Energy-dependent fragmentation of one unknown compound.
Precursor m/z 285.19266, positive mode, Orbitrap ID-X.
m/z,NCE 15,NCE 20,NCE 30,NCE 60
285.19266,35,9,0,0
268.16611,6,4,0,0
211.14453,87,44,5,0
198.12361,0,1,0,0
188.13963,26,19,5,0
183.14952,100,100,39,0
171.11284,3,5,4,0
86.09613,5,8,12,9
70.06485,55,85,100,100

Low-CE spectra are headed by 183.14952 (C10H19N2O+); high-CE spectra are headed by 70.06485 (C4H8N+).
Adduct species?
[M+H]+
Fragment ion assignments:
211.14453 C11H19N2O2+, 188.13963 C8H18N3O2+, 183.14952 C10H19N2O+, 86.09613 C5H12N+, 70.06485 C4H8N+
What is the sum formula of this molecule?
C13H24N4O3
Best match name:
Melanostatin
Write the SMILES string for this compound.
CC(C)CC(NC(=O)C1CCCN1)C(=O)NCC(N)=O
Where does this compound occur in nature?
Streptomyces clavifer
